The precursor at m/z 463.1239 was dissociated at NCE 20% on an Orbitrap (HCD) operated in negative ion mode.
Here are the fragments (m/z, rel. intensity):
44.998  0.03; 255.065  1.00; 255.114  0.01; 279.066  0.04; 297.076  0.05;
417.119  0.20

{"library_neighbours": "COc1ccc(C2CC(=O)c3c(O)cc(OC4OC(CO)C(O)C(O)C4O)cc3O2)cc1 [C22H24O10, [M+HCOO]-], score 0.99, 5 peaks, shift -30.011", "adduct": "[M+HCOO]-", "neutral_mass": "418.1264", "candidate_formulas": "C12H19ClF4N8O2 (+0.3 ppm), C12H28Cl2N8S2 (+0.4 ppm), C21H22O9 (-1.6 ppm), C14H24F6O5S (+2.0 ppm), C10H24ClFN10OS2 (+2.0 ppm); 110 CHNOPSFCl formulas within 5 ppm", "formula": "C21H22O9", "fragments": "417.119 C21H21O9-; 297.076 C17H13O5-; 279.066 C17H11O4-; 255.065 C15H11O4-; 44.998 CHO2-", "class": "Phenylpropanoids and polyketides / Flavonoids", "smiles": "O=C1CC(c2ccccc2)Oc2cc(OC3OC(CO)C(O)C(O)C3O)cc(O)c21", "name": "Pinocembrin-7-O-D-glucoside", "reported_from": "Viscum articulatum, Viscum coloratum"}
